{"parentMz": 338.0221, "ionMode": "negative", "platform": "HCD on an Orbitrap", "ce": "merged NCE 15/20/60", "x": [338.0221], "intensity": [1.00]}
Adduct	[M+Cl]-
Neutral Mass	303.0534
Candidate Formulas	C16H11F2NOS (-0.8 ppm), C8H13ClF3N5S (-1.7 ppm), C10H11ClFN5O3 (-2.5 ppm), C8H15FNO8P (+2.5 ppm), C9H8F3N7S (+4.3 ppm); 30 CHNOPSFCl formulas within 5 ppm
Formula	C10H11ClFN5O3
